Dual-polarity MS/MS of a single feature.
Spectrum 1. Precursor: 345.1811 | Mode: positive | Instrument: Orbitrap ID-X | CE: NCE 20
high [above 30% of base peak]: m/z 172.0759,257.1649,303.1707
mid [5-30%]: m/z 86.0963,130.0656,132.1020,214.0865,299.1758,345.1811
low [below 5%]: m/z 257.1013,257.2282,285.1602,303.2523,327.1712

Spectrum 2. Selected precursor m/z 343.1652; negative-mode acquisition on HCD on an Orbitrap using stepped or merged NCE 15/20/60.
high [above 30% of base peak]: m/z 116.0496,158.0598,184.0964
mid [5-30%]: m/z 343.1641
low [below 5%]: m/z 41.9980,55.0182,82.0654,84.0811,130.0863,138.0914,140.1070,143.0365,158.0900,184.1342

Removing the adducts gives 344.1738 from 345.1811 as [M+H]+; 344.1725 from 343.1652 as [M-H]-.
formula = C19H24N2O4
fragments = from the [M-H]- precursor, 184.0964 C9H14NO3-, 158.0598 C10H8NO-, 116.0496 C8H6N-
smiles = CC(=O)c1cn(CCC(=O)NC(CC(C)C)C(=O)O)c2ccccc12
